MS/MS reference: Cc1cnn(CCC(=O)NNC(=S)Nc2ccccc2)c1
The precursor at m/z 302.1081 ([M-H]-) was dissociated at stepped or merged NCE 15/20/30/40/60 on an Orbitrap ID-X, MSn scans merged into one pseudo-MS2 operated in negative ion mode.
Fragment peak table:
strong (>30%): 81.0457 [C4H5N2-] 117.0458 [C7H5N2-]
medium (5-30%): 41.0143 [CHN2-] 41.9984 [CNO-] 54.0348 [C3H4N-] 132.0568 [C7H6N3-] 167.0936 [C7H11N4O-] 186.0671 268.1200
weak (<5%): 40.0065 [CN2-] 85.0407 [C3H5N2O-] 102.0349 158.0359 302.1068 [C14H16N5OS-]
